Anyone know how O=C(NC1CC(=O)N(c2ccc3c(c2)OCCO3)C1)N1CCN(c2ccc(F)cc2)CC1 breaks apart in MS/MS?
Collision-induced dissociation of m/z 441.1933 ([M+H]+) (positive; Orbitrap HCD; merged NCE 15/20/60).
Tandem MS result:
[138.0709, 17%]
[150.0545, 3%]
[162.0545, 3%]
[176.0703, 2%]
[179.0976, 2%]
[181.1133, 100%]
[190.0859, 10%]
[218.0811, 36%]
[441.1925, 7%]
